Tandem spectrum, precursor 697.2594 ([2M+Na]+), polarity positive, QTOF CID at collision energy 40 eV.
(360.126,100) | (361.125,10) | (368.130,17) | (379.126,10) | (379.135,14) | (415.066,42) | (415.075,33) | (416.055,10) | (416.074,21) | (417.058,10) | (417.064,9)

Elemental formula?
C17H23NO4S
